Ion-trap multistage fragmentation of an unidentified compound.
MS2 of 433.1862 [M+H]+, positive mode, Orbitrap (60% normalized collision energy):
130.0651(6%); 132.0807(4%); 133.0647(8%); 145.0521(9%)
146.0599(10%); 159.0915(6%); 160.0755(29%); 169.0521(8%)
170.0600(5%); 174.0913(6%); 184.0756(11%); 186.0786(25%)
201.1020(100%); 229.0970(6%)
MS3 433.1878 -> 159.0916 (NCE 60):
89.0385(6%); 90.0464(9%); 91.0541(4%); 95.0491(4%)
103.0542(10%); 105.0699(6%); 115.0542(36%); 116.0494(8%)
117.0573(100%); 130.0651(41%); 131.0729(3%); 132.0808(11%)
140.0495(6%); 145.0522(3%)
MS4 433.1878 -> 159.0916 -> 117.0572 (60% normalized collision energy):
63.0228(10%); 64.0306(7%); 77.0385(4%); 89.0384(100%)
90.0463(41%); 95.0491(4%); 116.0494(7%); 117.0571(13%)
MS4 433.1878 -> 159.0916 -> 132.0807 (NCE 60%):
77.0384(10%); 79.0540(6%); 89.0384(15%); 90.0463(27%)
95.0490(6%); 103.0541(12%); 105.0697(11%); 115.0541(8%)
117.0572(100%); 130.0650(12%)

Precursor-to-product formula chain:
C24H25N4O4+ -(C14H14N2O4)-> C10H11N2+ -(C2H4N)-> C8H7N+
C24H25N4O4+ -(C14H14N2O4)-> C10H11N2+ -(CHN)-> C9H10N+
Q: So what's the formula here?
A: C24H24N4O4
Q: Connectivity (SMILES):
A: COc1ccc(-c2n[nH]c(C)c2CC(=O)NC(Cc2c[nH]c3ccccc23)C(=O)O)cc1
